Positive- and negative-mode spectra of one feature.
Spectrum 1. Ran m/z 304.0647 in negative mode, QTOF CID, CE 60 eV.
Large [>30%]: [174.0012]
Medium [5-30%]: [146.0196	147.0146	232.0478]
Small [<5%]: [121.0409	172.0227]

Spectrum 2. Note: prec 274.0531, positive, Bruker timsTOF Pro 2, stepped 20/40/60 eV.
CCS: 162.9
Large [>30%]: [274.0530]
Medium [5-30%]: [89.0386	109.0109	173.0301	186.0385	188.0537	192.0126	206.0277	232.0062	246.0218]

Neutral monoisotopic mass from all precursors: 305.0720 from 304.0647 as [M-H]-, 305.0720 from 274.0531 as [M+H-CH3OH]+.
Formula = C15H15NO4S
Fragments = from the [M+H-CH3OH]+ precursor, 246.0218 C12H8NO3S+, 232.0062 C11H6NO3S+, 192.0126 C9H6NO2S+, 186.0385 C11H8NS+, 173.0301 C10H7NS+
Name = 5-(1-methoxycyclobutaneamido)-1-benzothiophene-2-carboxylic acid
Smiles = COC1(C(=O)Nc2ccc3sc(C(=O)O)cc3c2)CCC1
